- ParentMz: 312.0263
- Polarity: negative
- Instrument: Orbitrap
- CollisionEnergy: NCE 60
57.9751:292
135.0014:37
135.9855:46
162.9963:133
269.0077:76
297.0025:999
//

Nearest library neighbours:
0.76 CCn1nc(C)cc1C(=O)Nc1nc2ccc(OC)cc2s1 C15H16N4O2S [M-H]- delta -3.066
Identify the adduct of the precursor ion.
[M-H]-
Formula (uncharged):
C15H11N3OS2
Peak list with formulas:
297.0025 C14H7N3OS2-, 162.9963 C7H3N2OS-, 135.0014 C6H3N2S-
Determine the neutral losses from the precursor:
CH3 (a methyl radical) to 297.0025
Identify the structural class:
Organoheterocyclic compounds > Benzothiazoles
Q: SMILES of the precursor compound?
COc1ccc2nc(Nc3nc4ccccc4s3)sc2c1
